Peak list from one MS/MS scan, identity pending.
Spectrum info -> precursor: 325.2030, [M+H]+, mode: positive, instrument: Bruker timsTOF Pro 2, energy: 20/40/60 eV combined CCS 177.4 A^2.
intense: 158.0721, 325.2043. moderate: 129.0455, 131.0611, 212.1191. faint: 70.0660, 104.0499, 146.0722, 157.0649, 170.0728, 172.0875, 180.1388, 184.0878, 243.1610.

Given [M+H]+, one obtains M = 325.2030 - 1.0073 = 324.1957 Da.
For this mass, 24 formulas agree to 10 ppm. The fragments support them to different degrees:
C19H24N4O +2.2 ppm, 100%
C17H29N2O2P -2.9 ppm, 91%
C12H21FN10 +7.0 ppm, 96%
We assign C19H24N4O, which fits the MS/MS peaks best (+2.2 ppm; RDBE = 10).
Sub-formulas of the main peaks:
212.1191 C13H14N3+, loss of C6H11NO
180.1388 C11H18NO+, loss of C8H7N3
158.0721 C9H8N3+, loss of C10H17NO
131.0611 C8H7N2+, loss of C11H18N2O
129.0455 C8H5N2+, loss of C11H20N2O
Structural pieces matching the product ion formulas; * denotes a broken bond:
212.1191 *C1CCN(c2ncnc3ccccc23)CC1
180.1388 *CCC(CC*)N(C)C(=O)CCC=C
131.0611 *c1ncnc2ccccc12
129.0455 *c1ncnc2ccccc12
The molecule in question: N-methyl-N-[1-(quinazolin-4-yl)piperidin-4-yl]pent-4-enamide (C19H24N4O), SMILES C=CCCC(=O)N(C)C1CCN(c2ncnc3ccccc23)CC1.
